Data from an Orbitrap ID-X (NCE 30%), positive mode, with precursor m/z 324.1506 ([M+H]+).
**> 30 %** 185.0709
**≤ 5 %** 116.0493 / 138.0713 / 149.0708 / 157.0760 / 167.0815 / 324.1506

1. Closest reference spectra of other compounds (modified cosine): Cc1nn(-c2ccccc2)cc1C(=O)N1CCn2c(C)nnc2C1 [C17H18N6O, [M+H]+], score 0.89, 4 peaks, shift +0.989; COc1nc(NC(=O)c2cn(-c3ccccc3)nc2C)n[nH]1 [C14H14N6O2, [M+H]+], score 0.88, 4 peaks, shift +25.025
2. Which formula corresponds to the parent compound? C19H18FN3O
3. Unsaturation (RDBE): 12
4. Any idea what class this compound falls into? Organic oxygen compounds > Organooxygen compounds > Ethers
5. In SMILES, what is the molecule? Fc1ccccc1CCNCc1cccc(Oc2ncccn2)c1
